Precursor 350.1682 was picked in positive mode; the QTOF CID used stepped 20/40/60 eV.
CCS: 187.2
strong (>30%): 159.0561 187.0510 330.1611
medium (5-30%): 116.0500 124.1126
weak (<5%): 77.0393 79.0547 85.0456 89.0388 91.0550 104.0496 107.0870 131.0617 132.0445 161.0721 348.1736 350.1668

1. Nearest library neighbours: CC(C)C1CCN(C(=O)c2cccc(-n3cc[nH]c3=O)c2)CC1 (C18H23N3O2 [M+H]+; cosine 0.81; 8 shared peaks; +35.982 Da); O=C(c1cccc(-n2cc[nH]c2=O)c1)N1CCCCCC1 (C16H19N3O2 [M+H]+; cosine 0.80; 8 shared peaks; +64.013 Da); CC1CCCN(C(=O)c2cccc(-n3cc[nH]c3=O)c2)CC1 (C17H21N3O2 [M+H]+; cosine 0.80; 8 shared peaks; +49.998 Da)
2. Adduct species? [M+H]+
3. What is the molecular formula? C18H21F2N3O2
4. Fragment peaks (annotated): 330.1611 C18H21FN3O2+; 187.0510 C10H7N2O2+; 124.1126 C8H14N+; 116.0500 C8H6N+
5. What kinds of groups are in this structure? amide; benzene ring; imidazole
6. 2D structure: C(CC1CCC(F)(F)CC1)NC(=O)c1cccc(-n2cc[nH]c2=O)c1
